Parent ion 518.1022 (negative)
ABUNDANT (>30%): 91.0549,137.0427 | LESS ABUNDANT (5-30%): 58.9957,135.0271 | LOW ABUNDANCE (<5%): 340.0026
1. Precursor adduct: [M-H]-
2. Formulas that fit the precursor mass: C29H26ClNO2S2 (+0.2 ppm), C28H15F2N7S (+3.3 ppm), C29H20F3NO3S (-4.1 ppm); 260 CHNOPSFCl formulas within 5 ppm
3. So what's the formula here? C29H26ClNO2S2
4. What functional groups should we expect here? carboxylic acid, thioether, benzene ring, pyridine, aryl chloride
5. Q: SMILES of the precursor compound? O=C(O)CCSC(SCCc1ccccc1)c1ccc(C=Cc2ccnc3cc(Cl)ccc23)cc1
6. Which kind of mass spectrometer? Orbitrap ID-X
7. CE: NCE 60%
